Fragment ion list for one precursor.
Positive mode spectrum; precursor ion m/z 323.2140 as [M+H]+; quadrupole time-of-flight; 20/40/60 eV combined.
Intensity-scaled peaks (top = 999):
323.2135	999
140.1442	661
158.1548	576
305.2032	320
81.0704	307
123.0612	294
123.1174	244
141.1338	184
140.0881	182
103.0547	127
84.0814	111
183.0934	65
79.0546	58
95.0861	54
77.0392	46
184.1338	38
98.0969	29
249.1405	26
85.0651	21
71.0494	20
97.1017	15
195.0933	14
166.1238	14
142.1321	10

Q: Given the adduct [M+H]+, what is the neutral mass? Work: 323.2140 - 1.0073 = 322.2067 Da.
Candidates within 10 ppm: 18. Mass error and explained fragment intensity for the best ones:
C18H27FN2O2 +3.3 ppm, 94%
C21H26N2O +6.9 ppm, 79%
C11H24F2N8O +8.1 ppm, 78%
Discriminating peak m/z 123.0612: C18H27FN2O2 explains as C8H8F+; C21H26N2O has no candidate.
With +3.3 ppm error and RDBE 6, C18H27FN2O2 fits the fragments better than the alternatives.
Going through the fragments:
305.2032 C18H26FN2O+, loss of water (H2O)
158.1548 C9H20NO+, loss of C9H8FNO
140.1442 C9H18N+, loss of C9H10FNO2
123.0612 C8H8F+, loss of C10H20N2O2
81.0704 C6H9+, loss of C12H19FN2O2
These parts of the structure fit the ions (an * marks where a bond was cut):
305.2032 *CC1(CC(C)C)CCCN1C(=O)NCCc1ccc(F)cc1
158.1548 *N1CCCC1(CO)CC(C)C
140.1442 *CC1(CC(C)C)CCCN1*
123.0612 *CCc1ccc(F)cc1
What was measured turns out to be CC(C)CC1(CO)CCCN1C(=O)NCCc1ccc(F)cc1, i.e. C18H27FN2O2.
